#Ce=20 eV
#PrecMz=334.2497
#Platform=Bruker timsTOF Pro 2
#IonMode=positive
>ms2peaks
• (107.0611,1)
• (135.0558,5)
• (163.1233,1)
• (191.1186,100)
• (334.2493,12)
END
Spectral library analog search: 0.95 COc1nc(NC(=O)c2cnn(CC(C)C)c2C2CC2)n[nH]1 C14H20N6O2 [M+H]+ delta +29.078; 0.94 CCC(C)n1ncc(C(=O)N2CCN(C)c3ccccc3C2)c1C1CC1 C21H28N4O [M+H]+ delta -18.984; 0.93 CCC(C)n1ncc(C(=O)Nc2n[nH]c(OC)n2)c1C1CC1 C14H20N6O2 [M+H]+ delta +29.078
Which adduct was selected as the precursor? [M+H]+
MONOISOTOPIC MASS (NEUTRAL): 333.2416
What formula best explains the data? C19H31N3O2
Fragmentation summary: 191.1186 C11H15N2O+, 135.0558 C7H7N2O+
RDBE: 6
Connectivity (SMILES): CCCOC1CCCN(C(=O)c2cnn(C(C)CC)c2C2CC2)C1
Title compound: 1-[1-(butan-2-yl)-5-cyclopropyl-1H-pyrazole-4-carbonyl]-3-propoxypiperidine
